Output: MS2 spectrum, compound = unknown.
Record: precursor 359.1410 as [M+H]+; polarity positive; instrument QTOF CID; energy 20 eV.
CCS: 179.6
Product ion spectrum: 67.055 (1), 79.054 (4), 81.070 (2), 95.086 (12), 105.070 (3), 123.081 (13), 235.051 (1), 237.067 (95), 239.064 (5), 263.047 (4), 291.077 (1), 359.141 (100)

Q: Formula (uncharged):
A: C17H21F3N2OS
Q: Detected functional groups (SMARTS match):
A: amide; piperidine; thiazole; trifluoromethyl
Q: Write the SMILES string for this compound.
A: O=C(C1CC1C1CCC1)N1CCC(c2nc(C(F)(F)F)cs2)CC1
Q: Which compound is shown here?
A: rac-1-[(1R,2S)-2-cyclobutylcyclopropanecarbonyl]-4-[4-(trifluoromethyl)-1,3-thiazol-2-yl]piperidine
